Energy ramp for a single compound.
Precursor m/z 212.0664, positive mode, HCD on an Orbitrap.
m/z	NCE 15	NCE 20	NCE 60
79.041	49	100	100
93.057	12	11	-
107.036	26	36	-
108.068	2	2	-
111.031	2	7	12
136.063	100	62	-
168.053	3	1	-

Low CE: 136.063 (C7H8N2O+) most intense. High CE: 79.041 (C5H5N+) most intense.
Q: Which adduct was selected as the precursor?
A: [M+H]+
Q: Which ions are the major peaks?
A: 136.063 C7H8N2O+; 107.036 C6H5NO+; 79.041 C5H5N+
Q: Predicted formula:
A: C8H9N3O4
Q: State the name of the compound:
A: Nicorandil
Q: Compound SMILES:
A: O=C(NCCO[N+](=O)[O-])c1cccnc1
